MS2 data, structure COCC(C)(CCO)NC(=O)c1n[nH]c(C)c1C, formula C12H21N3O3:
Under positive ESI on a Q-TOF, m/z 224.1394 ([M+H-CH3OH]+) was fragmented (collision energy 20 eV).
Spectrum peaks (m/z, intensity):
+, ≤ 5 %	112.0491
++, 5–30 %	85.0652 [C5H9O+], 122.0723 [C6H8N3+], 140.0816 [C6H10N3O+], 152.0807, 153.0879, 206.1293 [C11H16N3O+]
+++, > 30 %	123.0556 [C6H7N2O+], 224.1402 [C11H18N3O2+]
CCS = 150.1
